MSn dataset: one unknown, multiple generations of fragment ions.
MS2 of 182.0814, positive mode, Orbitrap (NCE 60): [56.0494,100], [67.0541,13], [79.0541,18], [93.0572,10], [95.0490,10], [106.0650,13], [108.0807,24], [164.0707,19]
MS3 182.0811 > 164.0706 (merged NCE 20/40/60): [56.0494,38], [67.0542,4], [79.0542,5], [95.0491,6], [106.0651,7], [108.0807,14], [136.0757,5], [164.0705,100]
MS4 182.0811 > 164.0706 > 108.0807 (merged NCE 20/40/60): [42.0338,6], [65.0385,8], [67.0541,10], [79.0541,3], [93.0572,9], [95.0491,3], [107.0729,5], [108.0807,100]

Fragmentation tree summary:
C9H12NO3+ -(H2O)-> C9H10NO2+ -(C2O2)-> C7H10N+
Precursor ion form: [M+H]+
What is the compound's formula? C9H11NO3
Elucidated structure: Cc1cc(C)n(C)c(=O)c1C(=O)O
